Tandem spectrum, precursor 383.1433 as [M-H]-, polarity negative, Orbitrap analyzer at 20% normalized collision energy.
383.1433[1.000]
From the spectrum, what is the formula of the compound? C21H24N2O3S
